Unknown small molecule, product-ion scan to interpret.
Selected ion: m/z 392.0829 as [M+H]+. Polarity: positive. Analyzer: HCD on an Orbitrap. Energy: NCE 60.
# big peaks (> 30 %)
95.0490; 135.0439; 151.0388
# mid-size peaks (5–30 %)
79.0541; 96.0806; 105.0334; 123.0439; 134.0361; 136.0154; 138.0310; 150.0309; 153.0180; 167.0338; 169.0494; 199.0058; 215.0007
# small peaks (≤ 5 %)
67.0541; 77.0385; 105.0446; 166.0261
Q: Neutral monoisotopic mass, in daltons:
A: 391.0759
Q: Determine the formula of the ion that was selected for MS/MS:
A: C15H22NO7S2+
Q: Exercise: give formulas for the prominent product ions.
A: 215.0007 C8H7O5S+; 151.0388 C8H7O3+; 136.0154 C7H4O3+; 135.0439 C8H7O2+; 134.0361 C8H6O2+; 123.0439 C7H7O2+; 95.0490 C6H7O+; 79.0541 C6H7+
Q: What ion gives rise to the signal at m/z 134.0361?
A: C8H6O2+
Q: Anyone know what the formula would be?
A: C15H21NO7S2
Q: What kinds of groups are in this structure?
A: carboxylic acid, methoxy, sulfonamide, benzene ring
Q: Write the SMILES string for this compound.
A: COc1ccc(S(=O)(=O)N2CCCC(S(C)(=O)=O)CC2)cc1C(=O)O
